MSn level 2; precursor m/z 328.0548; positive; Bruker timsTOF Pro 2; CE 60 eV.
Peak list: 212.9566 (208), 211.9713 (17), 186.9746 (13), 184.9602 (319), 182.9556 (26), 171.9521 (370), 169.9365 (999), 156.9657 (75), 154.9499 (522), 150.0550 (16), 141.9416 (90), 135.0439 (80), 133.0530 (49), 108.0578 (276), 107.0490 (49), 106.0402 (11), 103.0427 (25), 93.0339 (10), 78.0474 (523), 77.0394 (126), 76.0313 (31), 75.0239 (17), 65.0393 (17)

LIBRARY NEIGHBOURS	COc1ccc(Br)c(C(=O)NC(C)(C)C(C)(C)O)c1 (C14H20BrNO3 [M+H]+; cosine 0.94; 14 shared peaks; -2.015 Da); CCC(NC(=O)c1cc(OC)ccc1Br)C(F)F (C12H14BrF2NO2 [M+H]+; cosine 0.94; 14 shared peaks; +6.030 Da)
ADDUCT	[M+H]+
NEUTRAL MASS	327.0470
FORMULA	C14H18BrNO3
FRAGMENTS	184.9602 C7H6BrO+; 171.9521 C6H5BrO+; 169.9365 C6H3BrO+; 154.9499 C6H4Br+; 78.0474 C6H6+
GROUPS	amide; methoxy; benzene ring; aryl bromide
SMILES	COc1ccc(Br)c(C(=O)NC2(C)CCCOC2)c1
